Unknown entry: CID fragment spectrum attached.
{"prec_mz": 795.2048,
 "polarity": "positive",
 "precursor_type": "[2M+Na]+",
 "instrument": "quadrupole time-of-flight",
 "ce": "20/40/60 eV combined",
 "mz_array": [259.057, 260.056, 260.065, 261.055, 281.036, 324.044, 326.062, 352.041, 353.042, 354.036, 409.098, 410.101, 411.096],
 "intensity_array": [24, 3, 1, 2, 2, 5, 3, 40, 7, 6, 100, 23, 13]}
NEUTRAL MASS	386.1082
PRECURSOR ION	C30H44N8NaO8S4+
FORMULA	C15H22N4O4S2
RDBE	7
GROUPS	amide, imide, tertiary amine, sulfonamide, urea, piperazine, thiophene
SMILES	Cc1ccc(S(=O)(=O)N2CCN(CC(=O)NC(=O)NC3CC3)CC2)s1
